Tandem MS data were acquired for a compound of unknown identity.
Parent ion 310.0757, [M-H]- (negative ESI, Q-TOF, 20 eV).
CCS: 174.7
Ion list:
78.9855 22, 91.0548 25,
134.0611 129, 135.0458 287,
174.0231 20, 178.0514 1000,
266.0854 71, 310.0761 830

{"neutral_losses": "CO2 (carbon dioxide) to 266.0854", "formula": "C14H17NO5S", "smiles": "O=C(Cc1cccc(C(=O)O)c1)NC1CCCS(=O)(=O)C1"}
